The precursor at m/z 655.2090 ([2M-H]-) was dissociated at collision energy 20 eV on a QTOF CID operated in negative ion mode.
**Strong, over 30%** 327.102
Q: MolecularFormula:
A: C14H20N2O5S
Q: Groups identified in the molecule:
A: carboxylic acid; amide; sulfonamide; benzene ring
Q: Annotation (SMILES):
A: CC(C)CN(CCC(=O)O)C(=O)c1ccc(S(N)(=O)=O)cc1
Q: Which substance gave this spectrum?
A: 3-[N-(2-methylpropyl)-1-(4-sulfamoylphenyl)formamido]propanoic acid
